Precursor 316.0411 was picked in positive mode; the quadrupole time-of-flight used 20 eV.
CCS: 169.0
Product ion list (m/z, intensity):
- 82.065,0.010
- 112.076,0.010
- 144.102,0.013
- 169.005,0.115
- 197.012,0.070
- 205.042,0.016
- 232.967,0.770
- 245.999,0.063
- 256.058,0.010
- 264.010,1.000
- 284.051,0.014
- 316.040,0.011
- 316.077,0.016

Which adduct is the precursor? [M+H]+. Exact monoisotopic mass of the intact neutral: 315.0332. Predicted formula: C13H14ClNO4S. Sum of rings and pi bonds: 7. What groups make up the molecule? carboxylic acid, sulfonamide, benzene ring, aryl chloride, alkyne. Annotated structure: CC#CCN(C)S(=O)(=O)c1cc(Cl)c(C)c(C(=O)O)c1.
